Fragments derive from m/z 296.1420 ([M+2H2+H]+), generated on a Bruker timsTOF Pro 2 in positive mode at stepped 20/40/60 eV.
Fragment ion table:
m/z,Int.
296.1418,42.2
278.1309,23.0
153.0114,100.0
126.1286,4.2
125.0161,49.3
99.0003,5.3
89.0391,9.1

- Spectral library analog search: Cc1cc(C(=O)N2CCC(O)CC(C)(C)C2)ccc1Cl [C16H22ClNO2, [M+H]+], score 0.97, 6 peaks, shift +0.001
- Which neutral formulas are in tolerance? C11H15F2N3O4 (+1.2 ppm), C14H17N3O2S (-2.5 ppm), C15H18NO3P (+3.4 ppm); 37 CHNOPSFCl formulas within 10 ppm
- Formula: C14H17N3O2S
- Key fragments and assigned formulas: 278.1309 C14H20N3OS+, 153.0114 C6H5N2OS+, 125.0161 C5H5N2S+
- Putative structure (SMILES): c1csc(-c2nnc(CN3CCC4(CCOC4)C3)o2)c1
